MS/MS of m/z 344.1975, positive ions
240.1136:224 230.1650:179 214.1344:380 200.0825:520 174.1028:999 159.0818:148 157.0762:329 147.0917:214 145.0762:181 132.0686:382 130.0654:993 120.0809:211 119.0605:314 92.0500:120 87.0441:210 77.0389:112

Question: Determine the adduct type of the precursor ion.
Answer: [M+H]+
Question: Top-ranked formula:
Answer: C19H25N3O3
Question: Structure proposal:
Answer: Cc1c(C(C)(C)C)nn(-c2ccccc2)c1NC(=O)C1COCCO1
Question: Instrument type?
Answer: Bruker timsTOF Pro 2
Question: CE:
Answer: 60 eV
Question: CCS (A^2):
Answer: 186.6
